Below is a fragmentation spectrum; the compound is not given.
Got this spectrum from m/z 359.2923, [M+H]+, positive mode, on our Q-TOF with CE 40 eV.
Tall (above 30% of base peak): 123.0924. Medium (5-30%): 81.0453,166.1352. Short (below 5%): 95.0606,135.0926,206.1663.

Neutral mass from [M+H]+: 359.2923 - 1.0073 = 358.2850 Da.
My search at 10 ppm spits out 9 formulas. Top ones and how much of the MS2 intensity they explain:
C20H34N6 +1.5 ppm, 100%
C17H35FN6O -1.7 ppm, 97%
C17H38N6S -7.9 ppm, 97%
C20H39FN2S +9.0 ppm, 91%
Tie-break: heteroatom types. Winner C20H34N6 (+1.5 ppm, RDBE 7); runner-up C17H38N6S needs more element kinds.
Peak-by-peak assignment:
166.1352 C9H16N3+, loss of C11H19N3
123.0924 C7H11N2+, loss of C13H24N4
81.0453 C4H5N2+, loss of C16H30N4
Structural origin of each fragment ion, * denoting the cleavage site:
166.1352 *CN(C)Cc1nccn1C(C)C
123.0924 *Cc1nccn1C(C)C
81.0453 *c1cnn(C)c1
Annotation: CCN1CCCC(CN(C)Cc2nccn2C(C)C)C1c1cnn(C)c1, C20H34N6
